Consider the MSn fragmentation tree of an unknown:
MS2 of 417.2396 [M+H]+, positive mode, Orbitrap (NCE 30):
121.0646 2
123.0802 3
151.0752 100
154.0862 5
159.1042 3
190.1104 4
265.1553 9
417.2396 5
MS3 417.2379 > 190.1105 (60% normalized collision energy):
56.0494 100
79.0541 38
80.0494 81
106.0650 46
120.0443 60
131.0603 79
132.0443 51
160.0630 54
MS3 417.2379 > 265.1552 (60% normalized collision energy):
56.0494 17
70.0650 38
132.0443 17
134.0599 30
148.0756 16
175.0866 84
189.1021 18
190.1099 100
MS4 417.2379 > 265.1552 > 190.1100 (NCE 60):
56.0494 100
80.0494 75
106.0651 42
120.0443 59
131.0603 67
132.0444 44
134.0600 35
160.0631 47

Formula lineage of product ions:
C23H33N2O5+ -(C12H19O4)-> C11H14N2O+
C23H33N2O5+ -(C9H12O2)-> C14H21N2O3+ -(C3H7O2)-> C11H14N2O+
{"formula": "C23H32N2O5", "smiles": "COc1ccc(OC)c(COCC(O)CN2CCN(c3ccccc3OC)CC2)c1"}
